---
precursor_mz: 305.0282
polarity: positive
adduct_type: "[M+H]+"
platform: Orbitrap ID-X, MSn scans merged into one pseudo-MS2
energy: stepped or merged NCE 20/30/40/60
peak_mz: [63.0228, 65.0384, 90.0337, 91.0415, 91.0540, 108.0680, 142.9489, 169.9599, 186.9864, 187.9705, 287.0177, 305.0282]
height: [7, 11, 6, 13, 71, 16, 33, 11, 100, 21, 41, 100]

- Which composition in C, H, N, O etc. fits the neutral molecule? C14H13BrN2O
- Which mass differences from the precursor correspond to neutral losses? H2O (water) to 287.0177
- Please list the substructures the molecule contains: amide, benzene ring, pyridine, aryl bromide
- 2D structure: Cc1nc(NC(=O)Cc2ccccc2)ccc1Br
